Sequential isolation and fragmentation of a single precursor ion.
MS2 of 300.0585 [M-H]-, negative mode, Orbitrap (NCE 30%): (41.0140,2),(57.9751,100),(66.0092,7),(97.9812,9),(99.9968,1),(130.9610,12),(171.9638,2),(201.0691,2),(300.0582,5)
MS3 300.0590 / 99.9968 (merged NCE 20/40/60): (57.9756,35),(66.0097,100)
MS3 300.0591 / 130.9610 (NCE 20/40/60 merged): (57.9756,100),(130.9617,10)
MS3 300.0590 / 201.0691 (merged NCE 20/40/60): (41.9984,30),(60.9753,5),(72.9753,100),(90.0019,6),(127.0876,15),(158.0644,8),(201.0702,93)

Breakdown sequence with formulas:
C10H14N5O2S2-, minus C8H12N2O2S gives C2H2N3S-
C10H14N5O2S2-, minus C8H13N2O2 gives C2HN3S2-
{"formula": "C10H15N5O2S2", "smiles": "C(=O)(CSc1nnc(N)s1)N1CCC(C(N)=O)CC1"}
